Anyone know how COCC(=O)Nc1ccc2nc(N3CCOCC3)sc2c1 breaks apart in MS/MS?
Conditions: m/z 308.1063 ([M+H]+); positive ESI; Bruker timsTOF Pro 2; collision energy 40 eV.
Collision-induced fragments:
mz,intensity
308.1070,337
264.0811,162
250.0647,50
248.0858,999
246.0696,46
235.0781,70
230.0764,40
204.0598,987
202.0437,152
191.0512,37
190.0442,47
177.0488,114
176.0370,62
175.0329,59
163.0327,78
149.0296,31
Ion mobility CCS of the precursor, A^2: 175.6
